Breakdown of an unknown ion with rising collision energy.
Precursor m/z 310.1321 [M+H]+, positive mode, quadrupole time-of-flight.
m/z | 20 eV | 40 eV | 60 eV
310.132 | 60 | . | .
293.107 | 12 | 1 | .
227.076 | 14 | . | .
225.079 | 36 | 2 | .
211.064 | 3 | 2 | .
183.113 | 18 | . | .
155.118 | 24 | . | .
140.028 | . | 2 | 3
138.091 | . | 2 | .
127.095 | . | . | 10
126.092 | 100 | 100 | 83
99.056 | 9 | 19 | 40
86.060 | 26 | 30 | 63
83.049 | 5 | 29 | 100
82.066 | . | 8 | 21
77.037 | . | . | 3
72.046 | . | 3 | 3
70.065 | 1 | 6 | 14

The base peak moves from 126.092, C7H12NO+, at the lowest energy to 83.049, C5H7O+, at the highest.
FRAGMENTS	293.107 C15H18ClN2O2+; 225.079 C11H14ClN2O+; 183.113 C9H15N2O2+; 155.118 C8H15N2O+; 126.092 C7H12NO+; 99.056 C4H7N2O+; 86.060 C4H8NO+; 83.049 C5H7O+
FORMULA	C15H20ClN3O2
SMILES	CC1(C)CC(=O)NCCN1CC(=O)Nc1cccc(Cl)c1
